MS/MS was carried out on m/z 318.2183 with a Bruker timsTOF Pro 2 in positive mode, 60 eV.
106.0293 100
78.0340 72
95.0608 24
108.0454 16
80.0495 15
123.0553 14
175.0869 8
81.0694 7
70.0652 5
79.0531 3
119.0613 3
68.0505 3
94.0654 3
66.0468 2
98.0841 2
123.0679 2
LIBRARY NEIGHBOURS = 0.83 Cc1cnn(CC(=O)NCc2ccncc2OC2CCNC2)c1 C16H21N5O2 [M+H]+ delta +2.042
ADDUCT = [M+H]+
CANDIDATE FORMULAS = C18H27N3O2 (+2.2 ppm), C15H31N3O2S (-8.4 ppm), C16H26F3N3 (+9.9 ppm), C15H28F5N (-10.0 ppm); 13 CHNOPSFCl formulas within 10 ppm
FORMULA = C18H27N3O2
FRAGMENTS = 175.0869 C10H11N2O+; 123.0553 C6H7N2O+; 108.0454 C6H6NO+; 106.0293 C6H4NO+; 95.0608 C5H7N2+; 81.0694 C6H9+; 80.0495 C5H6N+; 78.0340 C5H4N+
RDBE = 7
SMILES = COC1(CN2CCCN(C(=O)c3ccncc3)CC2)CCCC1
